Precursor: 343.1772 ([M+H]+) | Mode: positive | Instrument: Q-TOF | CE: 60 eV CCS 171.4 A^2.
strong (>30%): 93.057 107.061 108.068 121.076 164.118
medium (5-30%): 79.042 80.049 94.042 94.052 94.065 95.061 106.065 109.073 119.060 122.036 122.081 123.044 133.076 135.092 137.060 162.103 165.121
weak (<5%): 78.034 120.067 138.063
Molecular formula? C18H22N4O3
Resolved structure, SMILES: COc1ccc(CNC(=O)N2CCN(c3ccncc3)CC2)cc1O
